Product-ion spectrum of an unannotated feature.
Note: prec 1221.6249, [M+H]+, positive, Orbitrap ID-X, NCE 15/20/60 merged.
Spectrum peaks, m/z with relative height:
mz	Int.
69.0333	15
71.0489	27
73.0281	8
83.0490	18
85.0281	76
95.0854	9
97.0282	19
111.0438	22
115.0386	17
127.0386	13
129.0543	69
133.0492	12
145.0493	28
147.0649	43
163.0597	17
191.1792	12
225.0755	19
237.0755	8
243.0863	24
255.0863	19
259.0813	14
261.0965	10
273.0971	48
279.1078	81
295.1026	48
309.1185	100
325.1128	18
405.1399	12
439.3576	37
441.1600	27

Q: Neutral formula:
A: C59H96O26
Q: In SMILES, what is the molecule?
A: CC1OC(OC2C(CO)OC(OCC3OC(OC(=O)C45CCC(C)(C)CC4C4=CCC6C7(C)CCC(OC8OCC(O)C(O)C8OC8OC(CO)C(O)C(O)C8O)C(C)(C)C7CCC6(C)C4(C)CC5)C(O)C(O)C3O)C(O)C2O)C(O)C(O)C1O
Q: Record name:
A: Ciwujianoside A1
